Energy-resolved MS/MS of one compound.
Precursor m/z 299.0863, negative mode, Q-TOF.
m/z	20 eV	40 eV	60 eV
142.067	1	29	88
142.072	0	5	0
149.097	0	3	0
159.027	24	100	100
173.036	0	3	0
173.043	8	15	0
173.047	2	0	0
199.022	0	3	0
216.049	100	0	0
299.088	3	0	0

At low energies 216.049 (C12H10NOS-) dominates the spectrum; 159.027 (C10H7S-) does so at high energies.
Adduct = [M-H]-
Fragments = 216.049 C12H10NOS-, 173.043 C11H9S-, 159.027 C10H7S-
Formula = C16H16N2O2S
Smiles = C=CCNC(=O)NC(=O)CSc1ccc2ccccc2c1
